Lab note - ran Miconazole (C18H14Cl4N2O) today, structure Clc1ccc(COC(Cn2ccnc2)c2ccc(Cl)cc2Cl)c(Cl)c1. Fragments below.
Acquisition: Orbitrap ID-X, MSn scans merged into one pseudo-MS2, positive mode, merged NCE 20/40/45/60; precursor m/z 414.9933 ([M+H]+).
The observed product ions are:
69.0444 <4%> <C3H5N2+>;
72.9839 <8%>;
89.0385 <29%> <C7H5+>;
98.9995 <11%>;
122.9995 <20%> <C7H4Cl+>;
124.0073 <9%> <C7H5Cl+>;
158.9761 <100%> <C7H5Cl2+>;
414.9933 <8%> <C18H15Cl4N2O+>
